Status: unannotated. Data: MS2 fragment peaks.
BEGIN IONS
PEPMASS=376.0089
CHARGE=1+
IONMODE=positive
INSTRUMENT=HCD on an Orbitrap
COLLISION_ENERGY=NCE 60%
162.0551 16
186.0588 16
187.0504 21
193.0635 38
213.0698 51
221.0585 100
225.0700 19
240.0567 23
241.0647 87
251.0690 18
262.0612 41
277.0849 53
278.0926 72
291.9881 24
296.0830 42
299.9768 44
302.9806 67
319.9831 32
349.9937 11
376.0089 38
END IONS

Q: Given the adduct [M+H]+, what is the neutral mass? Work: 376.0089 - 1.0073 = 375.0016 Da.
Allowing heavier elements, C16H11BrFN3O2 fits at -0.6 ppm (RDBE 12).
Main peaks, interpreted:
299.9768 C13H7BrN3O+, loss of C3H5FO
296.0830 C16H11FN3O2+, loss of hydrogen bromide (BrH)
278.0926 C16H12N3O2+, loss of BrF
277.0849 C16H11N3O2+, loss of BrFH
262.0612 C15H8N3O2+, loss of CH4BrF
Possible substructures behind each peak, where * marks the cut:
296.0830 *c1cccc(Nc2ncnc3cc4c(cc23)OCCO4)c1F
278.0926 *c1cccc(Nc2ncnc3cc4c(cc23)OCCO4)c1*
277.0849 *c1cccc(Nc2ncnc3cc4c(cc23)OCCO4)c1*
The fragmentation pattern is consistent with Fc1c(Br)cccc1Nc1ncnc2cc3c(cc12)OCCO3, formula C16H11BrFN3O2.
